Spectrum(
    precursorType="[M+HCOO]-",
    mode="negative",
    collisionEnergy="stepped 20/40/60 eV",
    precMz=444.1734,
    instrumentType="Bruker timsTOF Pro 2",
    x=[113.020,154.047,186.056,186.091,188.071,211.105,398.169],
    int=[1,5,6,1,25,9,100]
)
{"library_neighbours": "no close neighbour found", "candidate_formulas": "C15H31FN3O4PS (-1.2 ppm), C22H23F2N3O2 (-1.6 ppm), C12H29N7O4S2 (+7.4 ppm), C16H26ClN7O3 (-8.4 ppm); 90 CHNOPSFCl formulas within 10 ppm", "formula": "C22H23F2N3O2", "neutral_losses": "CH2O2 (formic acid from the adduct) to 398.169", "smiles": "CN1CC(C(=O)N2CCCN(c3ccc(F)c(F)c3)CC2)c2ccccc2C1=O"}
